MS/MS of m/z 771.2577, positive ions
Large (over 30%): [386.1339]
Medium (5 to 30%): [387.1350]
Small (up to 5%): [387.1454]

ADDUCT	[2M+H]+
FORMULA	C17H18F3N3O4
PRECURSOR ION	C34H37F6N6O8+
RDBE	9
INSTRUMENT	Bruker timsTOF Pro 2
COLLISION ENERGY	20 eV
CCS	263.3
